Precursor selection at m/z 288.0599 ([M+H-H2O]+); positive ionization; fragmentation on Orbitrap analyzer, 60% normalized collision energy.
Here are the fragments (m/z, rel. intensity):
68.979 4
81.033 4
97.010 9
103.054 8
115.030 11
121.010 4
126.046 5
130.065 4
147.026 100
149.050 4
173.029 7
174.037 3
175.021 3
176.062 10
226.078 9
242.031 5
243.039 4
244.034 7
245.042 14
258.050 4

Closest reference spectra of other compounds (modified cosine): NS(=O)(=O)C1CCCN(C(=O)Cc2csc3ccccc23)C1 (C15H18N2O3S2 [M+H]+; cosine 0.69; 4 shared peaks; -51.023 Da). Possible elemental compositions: C13H14ClF2NO3 (+0.5 ppm), C14H12FN3O2S (-0.8 ppm), C11H13F2N3O3S (-4.5 ppm); 29 CHNOPSFCl formulas within 5 ppm. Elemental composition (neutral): C14H12FN3O2S. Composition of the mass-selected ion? C14H11FN3OS+. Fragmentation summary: 258.050 C13H9FN3S+; 176.062 C9H7FN3+; 175.021 C10H7OS+; 173.029 C10H7NS+; 147.026 C9H7S+; 126.046 C5H5FN3+; 97.010 C5H5S+; 81.033 C5H5O+. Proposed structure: OC(CNc1ncc(F)cn1)(c1ccoc1)c1cccs1.
